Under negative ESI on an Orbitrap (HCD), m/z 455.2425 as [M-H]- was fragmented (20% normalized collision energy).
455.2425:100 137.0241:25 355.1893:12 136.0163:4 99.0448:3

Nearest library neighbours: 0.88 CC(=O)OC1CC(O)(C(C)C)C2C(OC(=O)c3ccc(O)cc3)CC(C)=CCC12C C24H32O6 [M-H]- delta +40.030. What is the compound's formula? C27H36O6. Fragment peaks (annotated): 355.1893 C22H27O4-, 137.0241 C7H5O3-, 136.0163 C7H4O3-. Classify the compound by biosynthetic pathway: Terpenoids > Sesquiterpenoids. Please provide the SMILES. CC=C(C)C(=O)OC1C=C(C)CC(OC(=O)c2ccc(O)cc2)C2C1(C)CCC2(O)C(C)C. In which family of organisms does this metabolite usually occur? Apiaceae.
